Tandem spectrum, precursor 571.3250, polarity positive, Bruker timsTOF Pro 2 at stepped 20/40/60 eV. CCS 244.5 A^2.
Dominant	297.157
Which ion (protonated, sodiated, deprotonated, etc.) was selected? [2M+Na]+
Chemical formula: C16H22N2O2
